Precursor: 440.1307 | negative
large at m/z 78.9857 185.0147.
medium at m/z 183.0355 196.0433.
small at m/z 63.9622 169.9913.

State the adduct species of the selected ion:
[M-H]-
Which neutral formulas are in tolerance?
C14H23Cl2F2N9O (+2.1 ppm), C19H27N3O5S2 (-2.8 ppm), C22H29ClFNOS2 (+3.8 ppm), C18H25FN5O3PS (-4.5 ppm); 113 CHNOPSFCl formulas within 5 ppm
Which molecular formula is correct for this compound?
C19H27N3O5S2
Major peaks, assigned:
196.0433 C9H10NO2S-; 185.0147 C7H7NO3S-; 78.9857 CH3O2S-
Which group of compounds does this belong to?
Benzenoids > Benzene and substituted derivatives > Sulfanilides
Which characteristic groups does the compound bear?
tertiary amine, aniline nitrogen, sulfonamide, benzene ring
Q: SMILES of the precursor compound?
CN(CCOc1ccc(NS(C)(=O)=O)cc1)CCc1ccc(NS(C)(=O)=O)cc1
Proposed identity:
Dofetilide
Instrument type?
Orbitrap ID-X
Collision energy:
NCE 45
